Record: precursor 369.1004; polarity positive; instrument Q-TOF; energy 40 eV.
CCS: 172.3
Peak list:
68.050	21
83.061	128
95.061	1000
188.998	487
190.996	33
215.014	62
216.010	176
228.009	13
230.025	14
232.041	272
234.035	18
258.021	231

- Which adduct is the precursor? [M+H]+
- Uncharged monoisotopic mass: 368.0919
- Precursor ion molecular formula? C15H19Cl2N6O+
- MS2 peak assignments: 258.021 C10H10Cl2N3O+, 232.041 C9H12Cl2N3+, 216.010 C8H8Cl2N3+, 188.998 C7H7Cl2N2+, 95.061 C5H7N2+
- Label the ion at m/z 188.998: C7H7Cl2N2+
- Fragment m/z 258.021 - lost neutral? C5H9N3
- Elemental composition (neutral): C15H18Cl2N6O
- Compute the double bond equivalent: 9
- Functional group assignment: aniline nitrogen, urea, pyridine, piperazine, pyrazole, aryl chloride
- Identify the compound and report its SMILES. Cc1n[nH]cc1CNC(=O)N1CCN(c2ncc(Cl)cc2Cl)CC1
- Compound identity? 4-(3,5-dichloropyridin-2-yl)-N-[(3-methyl-1H-pyrazol-4-yl)methyl]piperazine-1-carboxamide
